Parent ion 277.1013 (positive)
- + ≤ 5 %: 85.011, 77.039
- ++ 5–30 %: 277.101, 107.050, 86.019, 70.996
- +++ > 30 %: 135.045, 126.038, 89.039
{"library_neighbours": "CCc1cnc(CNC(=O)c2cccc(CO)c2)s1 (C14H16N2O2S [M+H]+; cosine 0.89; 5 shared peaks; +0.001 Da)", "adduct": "[M+H]+", "formula": "C14H16N2O2S", "precursor_ion": "C14H17N2O2S+", "fragments": "135.045 C8H7O2+; 126.038 C6H8NS+; 89.039 C7H5+", "diagnostic_ions": "77.039 = phenyl", "smiles": "Cc1nc(CNC(=O)c2cccc(CO)c2)sc1C", "instrument": "Bruker timsTOF Pro 2", "collision_energy": "stepped 20/40/60 eV", "ccs": "168.0"}
